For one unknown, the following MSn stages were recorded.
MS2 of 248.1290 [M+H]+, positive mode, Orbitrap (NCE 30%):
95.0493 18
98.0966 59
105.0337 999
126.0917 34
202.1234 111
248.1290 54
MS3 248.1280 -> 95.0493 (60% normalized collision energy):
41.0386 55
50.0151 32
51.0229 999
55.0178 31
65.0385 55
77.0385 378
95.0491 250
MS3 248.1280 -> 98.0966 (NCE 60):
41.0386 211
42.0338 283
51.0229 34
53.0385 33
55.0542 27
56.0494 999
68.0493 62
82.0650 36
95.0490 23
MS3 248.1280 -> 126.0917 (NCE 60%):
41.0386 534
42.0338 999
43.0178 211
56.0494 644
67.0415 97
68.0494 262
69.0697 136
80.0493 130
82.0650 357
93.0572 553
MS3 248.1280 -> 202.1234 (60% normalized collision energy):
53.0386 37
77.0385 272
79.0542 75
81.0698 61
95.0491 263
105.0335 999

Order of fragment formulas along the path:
C14H18NO3+ -(C8H11NO2)-> C6H7O+
C14H18NO3+ -(C8H6O3)-> C6H12N+
C14H18NO3+ -(C7H6O2)-> C7H12NO+
C14H18NO3+ -(CH2O2)-> C13H16NO+
Formula: C14H17NO3. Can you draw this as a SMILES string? CC1(C(=O)O)CCN(C(=O)c2ccccc2)CC1.
